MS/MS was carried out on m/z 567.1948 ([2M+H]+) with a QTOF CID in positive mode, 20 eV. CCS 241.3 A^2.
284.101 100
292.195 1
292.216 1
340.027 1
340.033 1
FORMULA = C13H12F3N3O
